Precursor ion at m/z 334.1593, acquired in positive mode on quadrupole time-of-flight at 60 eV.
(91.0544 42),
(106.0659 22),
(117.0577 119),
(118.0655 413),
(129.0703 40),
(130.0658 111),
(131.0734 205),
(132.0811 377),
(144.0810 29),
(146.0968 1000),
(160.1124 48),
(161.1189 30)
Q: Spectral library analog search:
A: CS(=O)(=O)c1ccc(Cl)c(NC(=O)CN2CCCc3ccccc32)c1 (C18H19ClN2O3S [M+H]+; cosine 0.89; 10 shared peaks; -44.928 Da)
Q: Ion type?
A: [M+H]+
Q: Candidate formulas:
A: C17H23N3O2S (+2.8 ppm), C12H21F2N7S (-8.1 ppm), C14H19N7O3 (-8.7 ppm); 47 CHNOPSFCl formulas within 10 ppm
Q: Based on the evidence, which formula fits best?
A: C17H23N3O2S
Q: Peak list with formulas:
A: 160.1124 C11H14N+; 146.0968 C10H12N+; 132.0811 C9H10N+; 131.0734 C9H9N+; 130.0658 C9H8N+; 118.0655 C8H8N+; 117.0577 C8H7N+; 91.0544 C7H7+
Q: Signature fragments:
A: 91.0544 = benzyl/tropylium
Q: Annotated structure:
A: CCn1cc(S(=O)(=O)N2CCCC(C)c3ccccc32)nc1C
